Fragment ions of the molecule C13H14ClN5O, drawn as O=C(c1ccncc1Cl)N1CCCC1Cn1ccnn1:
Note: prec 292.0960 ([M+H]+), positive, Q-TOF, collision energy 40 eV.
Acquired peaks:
139.990 999 C6H3ClNO+
223.064 252 C11H12ClN2O+
111.995 215 C5H3ClN+
84.985 34
153.022 27 C7H6ClN2+
Collision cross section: 164.3
